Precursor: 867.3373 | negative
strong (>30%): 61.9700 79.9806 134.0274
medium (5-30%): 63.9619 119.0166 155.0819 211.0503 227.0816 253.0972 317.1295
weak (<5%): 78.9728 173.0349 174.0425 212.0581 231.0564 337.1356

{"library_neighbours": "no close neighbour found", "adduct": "[M-H]-", "formula": "C40H52F4N6O9S", "fragments": "119.0166 C4H7O2S-; 79.9806 H2NO2S-; 78.9728 HNO2S-; 63.9619 O2S-; 61.9700 NOS-", "groups": "amide, lactam, methoxy, sulfonamide, carbamate, benzene ring, pyrrolidine", "name": "Voxilaprevir", "smiles": "CCC1C2CN(C(=O)C(C(C)(C)C)NC(=O)OC3CC3CCCCC(F)(F)c3nc4ccc(OC)cc4nc3O2)C1C(=O)NC1(C(=O)NS(=O)(=O)C2(C)CC2)CC1C(F)F", "instrument": "Orbitrap ID-X", "collision_energy": "NCE 60"}
